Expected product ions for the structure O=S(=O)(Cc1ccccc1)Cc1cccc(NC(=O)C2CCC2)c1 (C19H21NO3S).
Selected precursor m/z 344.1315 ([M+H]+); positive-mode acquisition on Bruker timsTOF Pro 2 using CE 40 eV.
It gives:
| m/z | rel. int. | ion |
|---|---|---|
| 79.0540 | 3 | C6H7+ |
| 91.0546 | 69 | C7H7+ |
| 105.0703 | 4 |  |
| 106.0655 | 48 | C7H8N+ |
| 117.0702 | 8 |  |
| 118.0682 | 2 |  |
| 128.0626 | 3 |  |
| 130.0777 | 3 |  |
| 132.0814 | 8 | C9H10N+ |
| 142.0653 | 3 | C10H8N+ |
| 143.0860 | 3 |  |
| 145.0886 | 3 | C10H11N+ |
| 145.1015 | 5 |  |
| 146.0605 | 7 | C9H8NO+ |
| 160.0762 | 20 | C10H10NO+ |
| 188.1075 | 100 | C12H14NO+ |
| 193.0897 | 3 |  |
| 194.0962 | 4 |  |
| 196.1126 | 12 |  |
| 197.1194 | 9 |  |
